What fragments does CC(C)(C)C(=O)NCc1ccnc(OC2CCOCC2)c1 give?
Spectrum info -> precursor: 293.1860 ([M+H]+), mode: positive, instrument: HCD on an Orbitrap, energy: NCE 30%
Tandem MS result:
57.0696:10[C4H9+] 67.0539:4[C5H7+] 85.0645:3[C5H9O+] 108.0441:2[C6H6NO+] 125.0707:9[C6H9N2O+] 149.0708:3[C8H9N2O+] 209.1285:100[C11H17N2O2+]
